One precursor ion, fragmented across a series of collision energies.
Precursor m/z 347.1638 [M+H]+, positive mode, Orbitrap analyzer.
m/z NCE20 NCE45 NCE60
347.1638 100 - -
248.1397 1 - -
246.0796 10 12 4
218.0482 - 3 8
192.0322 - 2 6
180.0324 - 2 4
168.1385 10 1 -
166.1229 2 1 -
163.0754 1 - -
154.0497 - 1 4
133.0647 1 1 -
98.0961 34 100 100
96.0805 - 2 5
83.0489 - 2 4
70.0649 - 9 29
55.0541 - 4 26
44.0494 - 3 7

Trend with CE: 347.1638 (C18H24ClN4O+) dominant early, 98.0961 (C6H12N+) dominant late.
FORMULA: C18H23ClN4O
SMILES: Clc1cnc2nc(NC3CCN(CC4CCOC4)CC3)ccc2c1
